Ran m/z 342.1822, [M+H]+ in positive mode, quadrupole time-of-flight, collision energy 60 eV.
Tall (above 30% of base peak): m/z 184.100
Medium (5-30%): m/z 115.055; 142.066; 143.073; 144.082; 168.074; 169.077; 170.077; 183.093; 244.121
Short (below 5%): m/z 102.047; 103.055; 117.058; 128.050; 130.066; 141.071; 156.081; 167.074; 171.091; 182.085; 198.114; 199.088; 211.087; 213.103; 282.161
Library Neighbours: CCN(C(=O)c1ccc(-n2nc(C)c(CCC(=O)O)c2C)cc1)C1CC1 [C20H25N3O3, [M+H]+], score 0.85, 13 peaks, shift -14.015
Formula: C19H23N3O3
Groups: carboxylic acid; amide; benzene ring; pyrazole
Smiles: Cc1nn(-c2ccc(C(=O)NC3CC3C)cc2)c(C)c1CCC(=O)O
